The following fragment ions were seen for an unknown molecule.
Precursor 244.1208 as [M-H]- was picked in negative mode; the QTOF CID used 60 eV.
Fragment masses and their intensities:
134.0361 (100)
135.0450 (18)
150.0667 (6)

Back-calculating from [M-H]-, 244.1208 + 1.0073 yields a neutral mass of 245.1281 Da.
Accurate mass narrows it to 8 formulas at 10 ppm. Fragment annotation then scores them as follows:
C12H15N5O +1.7 ppm, 100%
C9H16FN5O2 -3.0 ppm, 19%
C7H15F4N5 +7.0 ppm, 85%
Since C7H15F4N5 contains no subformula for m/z 135.0450, and C12H15N5O yields C6H5N3O-, the latter is preferred.
best_formula=C12H15N5O ppm_error=+1.7 rdbe=8
Fragments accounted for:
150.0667 C7H8N3O-, loss of C5H6N2
135.0450 C6H5N3O-, loss of C6H9N2
134.0361 C6H4N3O-, loss of C6H10N2
What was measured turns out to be Cc1cnc(C(=O)Nc2cc(C(C)C)n[nH]2)cn1, i.e. C12H15N5O.
Remember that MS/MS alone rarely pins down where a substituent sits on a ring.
